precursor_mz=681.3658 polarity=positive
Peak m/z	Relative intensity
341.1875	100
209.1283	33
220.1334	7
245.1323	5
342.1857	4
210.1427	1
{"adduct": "[2M+H]+", "formula": "C20H24N2O3", "fragments": "341.1875 C20H25N2O3+; 209.1283 C11H17N2O2+", "smiles": "Cc1cc(C)c(C(=O)NC2CCN(C(=O)CCc3ccccc3)C2)o1", "instrument": "Bruker timsTOF Pro 2", "collision_energy": "40 eV", "ccs": "277.9"}
